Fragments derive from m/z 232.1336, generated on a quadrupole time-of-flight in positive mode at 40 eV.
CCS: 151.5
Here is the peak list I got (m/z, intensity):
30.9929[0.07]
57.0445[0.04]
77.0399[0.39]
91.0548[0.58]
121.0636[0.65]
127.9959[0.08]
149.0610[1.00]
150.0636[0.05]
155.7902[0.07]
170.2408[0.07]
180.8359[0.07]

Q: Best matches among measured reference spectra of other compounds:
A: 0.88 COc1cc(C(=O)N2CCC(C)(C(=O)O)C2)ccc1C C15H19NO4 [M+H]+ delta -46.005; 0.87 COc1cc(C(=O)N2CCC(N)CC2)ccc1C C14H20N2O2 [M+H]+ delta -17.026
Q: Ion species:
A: [M+H-CH3OH]+
Q: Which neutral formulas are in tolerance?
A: C8H21N7OS (-1.1 ppm), C15H21NO3 (+1.5 ppm), C13H18FN5 (-7.9 ppm); 8 CHNOPSFCl formulas within 10 ppm
Q: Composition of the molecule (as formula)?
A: C15H21NO3
Q: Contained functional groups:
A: amide; methoxy; benzene ring
Q: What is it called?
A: 4-methoxy-N-[(1R,2S)-2-(methoxymethyl)cyclobutyl]-2-methylbenzamide
Q: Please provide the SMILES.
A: c1c(OC)ccc(C(=O)NC2CCC2COC)c1C
